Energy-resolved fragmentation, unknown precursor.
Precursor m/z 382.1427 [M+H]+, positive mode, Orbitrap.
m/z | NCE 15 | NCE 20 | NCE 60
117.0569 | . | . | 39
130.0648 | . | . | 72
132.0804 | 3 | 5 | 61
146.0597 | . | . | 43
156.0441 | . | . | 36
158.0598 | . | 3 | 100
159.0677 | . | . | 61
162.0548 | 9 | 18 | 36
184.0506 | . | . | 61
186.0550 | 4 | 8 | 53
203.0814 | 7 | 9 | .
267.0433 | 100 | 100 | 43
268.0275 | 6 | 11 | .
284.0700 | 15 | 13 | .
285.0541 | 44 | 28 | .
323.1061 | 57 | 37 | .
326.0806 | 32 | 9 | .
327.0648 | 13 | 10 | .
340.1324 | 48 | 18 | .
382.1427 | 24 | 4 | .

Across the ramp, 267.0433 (C11H11N2O4S+) is the base peak at the low end and 158.0598 (C10H8NO+) at the high end.
fragments	340.1324 C15H22N3O4S+, 326.0806 C13H16N3O5S+, 323.1061 C15H19N2O4S+, 284.0700 C11H14N3O4S+, 267.0433 C11H11N2O4S+, 186.0550 C11H8NO2+, 159.0677 C10H9NO+, 158.0598 C10H8NO+
formula	C17H23N3O5S
smiles	COc1ccc(-c2c(C)noc2NC(C)=O)cc1S(=O)(=O)NC(C)(C)C
name	N-{4-[3-(TERT-BUTYLSULFAMOYL)-4-METHOXYPHENYL]-3-METHYL-1,2-OXAZOL-5-YL}ACETAMIDE
